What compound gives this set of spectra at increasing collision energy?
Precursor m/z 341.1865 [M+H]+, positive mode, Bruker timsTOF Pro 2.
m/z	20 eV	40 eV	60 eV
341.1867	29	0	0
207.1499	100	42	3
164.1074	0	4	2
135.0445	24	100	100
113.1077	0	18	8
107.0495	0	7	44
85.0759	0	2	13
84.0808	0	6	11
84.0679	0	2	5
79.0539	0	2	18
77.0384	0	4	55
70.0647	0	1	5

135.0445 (C8H7O2+) becomes the base peak at high energy, while 207.1499 (C12H19N2O+) holds that role at low energy.
- Peak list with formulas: 207.1499 C12H19N2O+; 135.0445 C8H7O2+; 113.1077 C6H13N2+; 107.0495 C7H7O+; 85.0759 C4H9N2+; 84.0808 C5H10N+; 79.0539 C6H7+; 77.0384 C6H5+
- Which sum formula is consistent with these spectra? C20H24N2O3
- Elucidated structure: Cc1ccc(C(=O)N2CCN(CCOc3ccccc3)CC2)c(O)c1
